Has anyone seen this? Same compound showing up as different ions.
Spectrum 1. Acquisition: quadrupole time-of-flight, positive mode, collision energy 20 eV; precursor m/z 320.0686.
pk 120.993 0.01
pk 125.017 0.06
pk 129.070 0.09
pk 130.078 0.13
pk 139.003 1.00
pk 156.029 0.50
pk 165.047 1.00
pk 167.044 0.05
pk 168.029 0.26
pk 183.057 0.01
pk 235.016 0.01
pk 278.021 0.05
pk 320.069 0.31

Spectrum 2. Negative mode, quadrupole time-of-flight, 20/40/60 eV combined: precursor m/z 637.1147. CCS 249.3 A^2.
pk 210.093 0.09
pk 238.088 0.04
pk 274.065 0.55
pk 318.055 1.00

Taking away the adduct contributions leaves 319.0613 from 320.0686 as [M+H]+, 319.0610 from 637.1147 as [2M-H]-.
FORMULA: C16H14ClNO4
FRAGMENTS: from the [2M-H]- precursor, 318.055 C16H13ClNO4-; 274.065 C15H13ClNO2-; 238.088 C15H12NO2-; 210.093 C14H12NO-
NAME: 5-({[1-(2-chlorophenyl)cyclopropyl]methyl}carbamoyl)furan-3-carboxylic acid
SMILES: O=C(O)c1coc(C(=O)NCC2(c3ccccc3Cl)CC2)c1
